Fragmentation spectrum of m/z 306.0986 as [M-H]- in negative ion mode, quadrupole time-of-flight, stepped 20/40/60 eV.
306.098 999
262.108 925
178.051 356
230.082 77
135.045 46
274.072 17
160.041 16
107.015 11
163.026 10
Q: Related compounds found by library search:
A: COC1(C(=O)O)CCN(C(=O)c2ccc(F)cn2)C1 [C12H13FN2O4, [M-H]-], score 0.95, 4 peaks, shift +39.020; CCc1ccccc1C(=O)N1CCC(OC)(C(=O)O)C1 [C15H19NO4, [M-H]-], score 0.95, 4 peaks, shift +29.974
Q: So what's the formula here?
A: C15H17NO6
Q: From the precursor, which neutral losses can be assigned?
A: CO2 (carbon dioxide) to 262.108
Q: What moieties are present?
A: carboxylic acid; amide; methoxy; benzene ring; pyrrolidine
Q: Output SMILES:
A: c1(C(=O)N2CCC(OC)(C(=O)O)C2)ccc2c(c1)OCCO2
